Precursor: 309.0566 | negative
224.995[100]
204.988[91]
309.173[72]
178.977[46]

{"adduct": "[M+Cl]-", "candidate_formulas": "C15H15ClN2O (-0.3 ppm), C8H14F4N4S (-1.2 ppm), C7H17Cl2FN6 (-1.4 ppm), C11H16FN2O3P (-3.9 ppm); 14 CHNOPSFCl formulas within 5 ppm", "formula": "C15H15ClN2O", "smiles": "c1(C(N)=O)ccc(Cl)c(NCc2ccccc2C)c1", "instrument": "Orbitrap ID-X", "collision_energy": "20% (normalized)"}
